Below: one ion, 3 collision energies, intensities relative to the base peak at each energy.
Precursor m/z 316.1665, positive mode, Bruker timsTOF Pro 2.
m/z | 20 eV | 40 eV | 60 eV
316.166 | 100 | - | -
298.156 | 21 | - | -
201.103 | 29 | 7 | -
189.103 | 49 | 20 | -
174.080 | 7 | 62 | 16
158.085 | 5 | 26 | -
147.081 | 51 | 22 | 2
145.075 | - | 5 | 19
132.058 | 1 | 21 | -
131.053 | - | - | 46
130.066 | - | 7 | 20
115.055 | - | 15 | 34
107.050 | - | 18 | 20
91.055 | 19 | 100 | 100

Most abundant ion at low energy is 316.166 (C17H22N3O3+); at high energy it is 91.055 (C7H7+).
1. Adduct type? [M+H]+
2. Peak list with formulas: 298.156 C17H20N3O2+, 201.103 C12H13N2O+, 189.103 C11H13N2O+, 174.080 C10H10N2O+, 158.085 C10H10N2+, 147.081 C10H11O+, 132.058 C7H6N3+, 115.055 C9H7+
3. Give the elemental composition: C17H21N3O3
4. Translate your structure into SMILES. COc1ccccc1C1(c2noc(C3OCCC3CN)n2)CC1
